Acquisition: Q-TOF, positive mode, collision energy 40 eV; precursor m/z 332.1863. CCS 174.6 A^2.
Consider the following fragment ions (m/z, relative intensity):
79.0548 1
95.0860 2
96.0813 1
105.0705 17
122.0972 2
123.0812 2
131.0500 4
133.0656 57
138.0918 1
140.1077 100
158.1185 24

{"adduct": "[M+H]+", "neutral_mass": "331.1784", "precursor_ion": "C19H26NO4+", "fragments": "158.1185 C8H16NO2+, 140.1077 C8H14NO+, 133.0656 C9H9O+, 131.0500 C9H7O+, 105.0705 C8H9+", "formula": "C19H25NO4", "rdbe": "8", "groups": "carboxylic acid, amide, benzene ring, piperidine", "smiles": "O=C(O)CCC1CCCCN1C(=O)CC1CCOc2ccccc21"}
